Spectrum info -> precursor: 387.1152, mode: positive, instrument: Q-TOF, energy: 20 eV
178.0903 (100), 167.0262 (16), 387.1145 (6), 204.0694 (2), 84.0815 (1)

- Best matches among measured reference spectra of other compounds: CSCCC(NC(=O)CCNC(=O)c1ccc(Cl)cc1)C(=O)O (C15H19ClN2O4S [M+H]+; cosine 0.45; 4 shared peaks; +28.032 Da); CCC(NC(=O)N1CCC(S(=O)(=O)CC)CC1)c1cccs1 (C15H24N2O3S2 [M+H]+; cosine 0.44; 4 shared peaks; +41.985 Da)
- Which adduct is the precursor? [M+H]+
- What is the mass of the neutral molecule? 386.1067
- Possible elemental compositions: C14H21ClF6O3 (-1.1 ppm), C14H18N4O9 (+1.4 ppm), C17H23ClN2O4S (+3.2 ppm), C10H22F3N2O8P (+3.5 ppm); 160 CHNOPSFCl formulas within 10 ppm
- Determine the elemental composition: C17H23ClN2O4S
- Annotated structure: CS(=O)(=O)CC1CCCCN1C(=O)NCc1cc(Cl)cc2c1OCC2
- Give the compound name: N-[(5-chloro-2,3-dihydro-1-benzofuran-7-yl)methyl]-2-(methanesulfonylmethyl)piperidine-1-carboxamide
